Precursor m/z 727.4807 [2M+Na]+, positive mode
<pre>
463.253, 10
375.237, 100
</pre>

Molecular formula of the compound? C18H32N4O3. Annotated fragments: 375.237 C18H32N4NaO3+. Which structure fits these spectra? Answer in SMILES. CC1CN(CC2CCN(C(=O)CN3CCNCC3=O)CC2)CC(C)O1. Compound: 1-(2-{4-[(2,6-dimethylmorpholin-4-yl)methyl]piperidin-1-yl}-2-oxoethyl)piperazin-2-one. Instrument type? Bruker timsTOF Pro 2. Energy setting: 20 eV.
